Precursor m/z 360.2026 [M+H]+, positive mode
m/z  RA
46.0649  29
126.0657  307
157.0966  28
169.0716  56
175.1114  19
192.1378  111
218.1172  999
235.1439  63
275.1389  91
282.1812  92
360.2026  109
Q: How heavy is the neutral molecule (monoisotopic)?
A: 359.1957
Q: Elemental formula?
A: C18H25N5O3
Q: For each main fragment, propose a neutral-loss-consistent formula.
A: 235.1439 C13H19N2O2+, 218.1172 C13H16NO2+, 192.1378 C12H18NO+, 169.0716 C6H9N4O2+, 126.0657 C5H8N3O+
Q: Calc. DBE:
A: 9
Q: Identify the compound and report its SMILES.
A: COc1cccc(C2CCN(C(=O)NCc3nc(N(C)C)no3)CC2)c1
Q: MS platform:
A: Orbitrap ID-X
Q: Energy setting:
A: 15% (normalized)
